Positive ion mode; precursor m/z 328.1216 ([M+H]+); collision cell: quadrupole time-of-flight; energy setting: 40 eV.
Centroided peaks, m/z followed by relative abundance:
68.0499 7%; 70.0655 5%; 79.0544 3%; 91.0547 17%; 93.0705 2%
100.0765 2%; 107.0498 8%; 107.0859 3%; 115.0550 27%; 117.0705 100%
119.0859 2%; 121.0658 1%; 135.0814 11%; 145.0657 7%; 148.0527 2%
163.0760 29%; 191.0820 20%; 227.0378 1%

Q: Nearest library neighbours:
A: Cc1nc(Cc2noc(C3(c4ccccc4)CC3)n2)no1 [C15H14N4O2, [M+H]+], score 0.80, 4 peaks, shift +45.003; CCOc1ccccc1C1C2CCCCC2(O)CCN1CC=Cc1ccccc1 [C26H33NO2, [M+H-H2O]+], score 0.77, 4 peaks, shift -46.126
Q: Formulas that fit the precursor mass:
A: C15H21NO5S (+0.9 ppm), C17H18N3O2P (+2.0 ppm), C8H16ClF2N9O (+2.7 ppm), C11H23ClN3O4P (+8.7 ppm), C9H19F2N7S2 (+9.7 ppm); 48 CHNOPSFCl formulas within 10 ppm
Q: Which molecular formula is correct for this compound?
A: C15H21NO5S
Q: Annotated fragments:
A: 163.0760 C10H11O2+, 117.0705 C9H9+, 115.0550 C9H7+
Q: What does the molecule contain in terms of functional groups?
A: carboxylic acid; methoxy; sulfonamide; benzene ring; pyrrolidine
Q: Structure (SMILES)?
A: COC1CCN(S(=O)(=O)c2ccc(C(C)(C)C(=O)O)cc2)C1
